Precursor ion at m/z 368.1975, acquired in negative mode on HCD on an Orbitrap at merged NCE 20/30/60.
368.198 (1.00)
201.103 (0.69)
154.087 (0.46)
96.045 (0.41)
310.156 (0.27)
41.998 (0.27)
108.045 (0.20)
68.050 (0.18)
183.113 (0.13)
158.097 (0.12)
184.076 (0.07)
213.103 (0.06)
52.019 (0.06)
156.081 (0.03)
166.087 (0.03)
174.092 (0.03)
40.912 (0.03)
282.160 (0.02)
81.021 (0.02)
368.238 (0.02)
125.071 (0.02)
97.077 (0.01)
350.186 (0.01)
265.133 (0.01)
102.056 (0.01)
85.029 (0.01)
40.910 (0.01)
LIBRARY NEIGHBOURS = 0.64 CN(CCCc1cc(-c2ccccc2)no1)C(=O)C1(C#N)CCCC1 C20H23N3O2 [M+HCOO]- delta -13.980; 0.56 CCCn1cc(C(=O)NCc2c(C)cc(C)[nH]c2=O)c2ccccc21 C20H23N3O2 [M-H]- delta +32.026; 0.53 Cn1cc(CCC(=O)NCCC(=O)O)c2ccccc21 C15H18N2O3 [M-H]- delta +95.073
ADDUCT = [M-H]-
FORMULA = C21H27N3O3
DIAGNOSTIC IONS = 41.998 = cyanate
SMILES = N1C(=O)C(CC)OC12CCN(C(=O)Cc1c[nH]c3c(CC)cccc13)CC2
